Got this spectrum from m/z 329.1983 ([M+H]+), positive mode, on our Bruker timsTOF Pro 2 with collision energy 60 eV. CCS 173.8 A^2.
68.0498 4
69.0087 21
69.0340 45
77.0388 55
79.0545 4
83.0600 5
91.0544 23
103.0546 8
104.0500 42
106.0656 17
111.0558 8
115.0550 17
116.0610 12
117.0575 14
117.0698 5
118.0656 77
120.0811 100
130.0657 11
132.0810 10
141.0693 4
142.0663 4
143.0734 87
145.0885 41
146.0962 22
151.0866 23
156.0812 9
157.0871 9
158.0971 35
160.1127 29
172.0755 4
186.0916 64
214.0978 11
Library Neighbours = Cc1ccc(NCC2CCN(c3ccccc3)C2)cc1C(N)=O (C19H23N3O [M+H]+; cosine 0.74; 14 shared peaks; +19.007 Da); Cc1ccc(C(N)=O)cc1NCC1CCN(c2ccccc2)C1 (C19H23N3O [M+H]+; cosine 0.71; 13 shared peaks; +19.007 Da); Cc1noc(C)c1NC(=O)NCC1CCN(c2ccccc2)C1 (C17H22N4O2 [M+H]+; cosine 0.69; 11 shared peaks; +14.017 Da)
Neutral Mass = 328.1899
Formula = C18H24N4O2
Fragments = 158.0971 C11H12N+; 145.0885 C10H11N+; 143.0734 C10H9N+; 120.0811 C8H10N+; 118.0656 C8H8N+; 104.0500 C7H6N+; 77.0388 C6H5+; 69.0340 C4H5O+
Smiles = CC(=O)NC(C)(C)c1noc(C2CCN(c3ccccc3)C2C)n1
